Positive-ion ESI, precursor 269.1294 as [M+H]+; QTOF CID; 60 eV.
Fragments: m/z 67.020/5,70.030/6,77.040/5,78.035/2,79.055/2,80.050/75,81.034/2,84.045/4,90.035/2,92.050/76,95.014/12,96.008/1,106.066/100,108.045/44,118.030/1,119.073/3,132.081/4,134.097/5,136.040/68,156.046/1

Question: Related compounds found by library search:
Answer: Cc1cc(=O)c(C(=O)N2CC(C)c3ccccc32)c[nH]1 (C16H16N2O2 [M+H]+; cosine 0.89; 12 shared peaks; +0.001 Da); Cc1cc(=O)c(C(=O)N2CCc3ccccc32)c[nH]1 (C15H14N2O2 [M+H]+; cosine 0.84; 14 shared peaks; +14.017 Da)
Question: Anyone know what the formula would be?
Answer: C16H16N2O2
Question: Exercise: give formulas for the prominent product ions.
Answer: 136.040 C7H6NO2+, 108.045 C6H6NO+, 106.066 C7H8N+, 92.050 C6H6N+, 80.050 C5H6N+, 77.040 C6H5+, 70.030 C3H4NO+, 67.020 C4H3O+
Question: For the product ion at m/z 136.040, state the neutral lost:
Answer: C9H11N
Question: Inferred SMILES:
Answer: c1c(C)[nH]cc(C(=O)N2CCCc3ccccc32)c1=O
Question: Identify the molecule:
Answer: 2-methyl-5-(1,2,3,4-tetrahydroquinoline-1-carbonyl)-1,4-dihydropyridin-4-one
